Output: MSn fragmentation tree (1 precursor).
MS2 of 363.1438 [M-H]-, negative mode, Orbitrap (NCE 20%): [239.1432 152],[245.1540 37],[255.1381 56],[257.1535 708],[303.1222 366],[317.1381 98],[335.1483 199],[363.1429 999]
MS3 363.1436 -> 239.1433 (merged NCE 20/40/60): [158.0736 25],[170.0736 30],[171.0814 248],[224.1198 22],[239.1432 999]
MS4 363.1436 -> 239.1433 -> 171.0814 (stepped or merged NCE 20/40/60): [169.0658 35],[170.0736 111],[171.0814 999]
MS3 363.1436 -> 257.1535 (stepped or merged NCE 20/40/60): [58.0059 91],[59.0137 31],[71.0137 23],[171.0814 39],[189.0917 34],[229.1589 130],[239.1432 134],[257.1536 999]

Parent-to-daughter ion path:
C19H23O7- -(C2H4O6)-> C17H19O- -(C5H8)-> C12H11O-
C19H23O7- -(C2H2O5)-> C17H21O2-
Question: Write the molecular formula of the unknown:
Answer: C19H24O7
Question: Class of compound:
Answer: Diterpenoids
Question: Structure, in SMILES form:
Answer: C=C1CC23CC1CCC2C12OC(=O)C(C)(C(O)C(O)C1O)C2C3C(=O)O
Question: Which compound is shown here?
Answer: Gibberellin A79
